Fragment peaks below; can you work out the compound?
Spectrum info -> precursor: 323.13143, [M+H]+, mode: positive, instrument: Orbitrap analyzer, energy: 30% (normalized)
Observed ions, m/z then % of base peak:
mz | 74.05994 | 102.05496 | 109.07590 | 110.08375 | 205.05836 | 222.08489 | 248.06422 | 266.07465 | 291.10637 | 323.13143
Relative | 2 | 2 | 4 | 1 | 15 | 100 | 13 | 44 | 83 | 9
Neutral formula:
C12H17F3N4O3
SMILES:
N(CCOC)C(=O)N1CCC(c2nnc(C(F)(F)F)o2)CC1
